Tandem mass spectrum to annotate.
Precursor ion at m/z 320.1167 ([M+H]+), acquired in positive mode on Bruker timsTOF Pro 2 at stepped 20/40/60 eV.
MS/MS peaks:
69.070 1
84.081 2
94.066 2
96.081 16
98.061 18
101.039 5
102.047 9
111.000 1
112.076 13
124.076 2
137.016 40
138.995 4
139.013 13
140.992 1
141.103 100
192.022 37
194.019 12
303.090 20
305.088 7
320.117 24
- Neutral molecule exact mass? 319.1088
- Assign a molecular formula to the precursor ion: C16H19ClN3O2+
- What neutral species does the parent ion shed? H3N (ammonia) to 303.090
- Formula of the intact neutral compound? C16H18ClN3O2
- Total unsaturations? 9
- Structural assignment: NC(=O)C1CCN(Cc2ncc(-c3ccc(Cl)cc3)o2)CC1
- Name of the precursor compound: 1-{[5-(4-chlorophenyl)-1,3-oxazol-2-yl]methyl}piperidine-4-carboxamide
